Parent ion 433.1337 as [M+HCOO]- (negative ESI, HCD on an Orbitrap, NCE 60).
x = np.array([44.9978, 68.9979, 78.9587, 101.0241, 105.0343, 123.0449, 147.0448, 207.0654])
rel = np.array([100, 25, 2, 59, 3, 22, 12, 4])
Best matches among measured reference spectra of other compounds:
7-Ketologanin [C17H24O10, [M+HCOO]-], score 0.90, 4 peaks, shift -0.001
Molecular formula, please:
C17H24O10
Fragment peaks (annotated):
147.0448 C9H7O2-, 123.0449 C7H7O2-, 101.0241 C4H5O3-, 68.9979 C3HO2-, 44.9978 CHO2-
Compound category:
Terpene glycosides
Biosynthesis-based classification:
Terpenoids > Monoterpenoids
Compound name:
Geniposide
Please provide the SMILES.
COC(=O)C1=COC(OC2OC(CO)C(O)C(O)C2O)C2C(CO)=CCC12
Isolated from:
Gardenia jasminoides, Rehmannia glutinosa, Lippia alba and 6 more
